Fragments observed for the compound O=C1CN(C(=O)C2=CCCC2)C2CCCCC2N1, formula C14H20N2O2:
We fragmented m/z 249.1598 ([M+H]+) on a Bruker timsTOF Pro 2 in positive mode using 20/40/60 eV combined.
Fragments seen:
65.039 / 4% C5H5+; 67.054 / 11% C5H7+; 79.054 / 4% C6H7+; 81.070 / 9% C6H9+; 95.049 / 100% C6H7O+; 98.097 / 10% C6H12N+; 110.097 / 13% C7H12N+; 155.118 / 15% C8H15N2O+; 192.139 / 2% C12H18NO+; 203.155 / 6% C13H19N2+; 221.165 / 22% C13H21N2O+; 249.161 / 63% C14H21N2O2+
Ion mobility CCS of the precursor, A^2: 159.4
